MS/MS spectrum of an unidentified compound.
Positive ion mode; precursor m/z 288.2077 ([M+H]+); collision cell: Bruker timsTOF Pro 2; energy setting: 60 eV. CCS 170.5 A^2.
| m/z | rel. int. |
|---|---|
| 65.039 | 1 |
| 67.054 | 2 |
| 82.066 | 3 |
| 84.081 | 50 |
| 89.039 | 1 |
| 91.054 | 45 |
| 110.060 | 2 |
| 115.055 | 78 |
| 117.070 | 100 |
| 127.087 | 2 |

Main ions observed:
117.070 C9H9+; 115.055 C9H7+; 91.054 C7H7+; 84.081 C5H10N+
What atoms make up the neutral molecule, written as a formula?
C17H25N3O
Sum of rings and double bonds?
7
Predicted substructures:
tertiary amine, urea, benzene ring, piperidine
Propose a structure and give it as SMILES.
N1(C(=O)NC2CCc3ccccc32)CCCC(N(C)C)C1
